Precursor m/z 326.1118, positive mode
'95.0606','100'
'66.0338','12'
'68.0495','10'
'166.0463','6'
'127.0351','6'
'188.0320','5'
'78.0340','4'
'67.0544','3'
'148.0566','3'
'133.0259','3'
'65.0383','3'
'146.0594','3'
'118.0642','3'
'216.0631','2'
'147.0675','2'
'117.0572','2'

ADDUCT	[M+H]+
FORMULA	C15H14F3N3O2
SMILES	Cc1ccn(CC(=O)N2CCOc3c2cccc3C(F)(F)F)n1
NAME	2-(3-methyl-1H-pyrazol-1-yl)-1-[8-(trifluoromethyl)-3,4-dihydro-2H-1,4-benzoxazin-4-yl]ethan-1-one
INSTRUMENT	Bruker timsTOF Pro 2
COLLISION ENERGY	60 eV
CCS	172.1
